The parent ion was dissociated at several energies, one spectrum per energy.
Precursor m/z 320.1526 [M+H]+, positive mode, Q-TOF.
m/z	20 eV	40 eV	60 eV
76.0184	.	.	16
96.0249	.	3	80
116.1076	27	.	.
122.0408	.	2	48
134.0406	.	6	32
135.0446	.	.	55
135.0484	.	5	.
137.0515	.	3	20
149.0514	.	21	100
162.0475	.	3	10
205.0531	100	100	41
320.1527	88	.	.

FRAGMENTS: 205.0531 C9H6FN4O+; 162.0475 C8H5FN3+; 116.1076 C6H14NO+; 96.0249 C5H3FN+; 76.0184 C5H2N+
FORMULA: C15H18FN5O2
SMILES: CC(C)OC1CN(C(=O)Nc2ccn(-c3ncccc3F)n2)C1
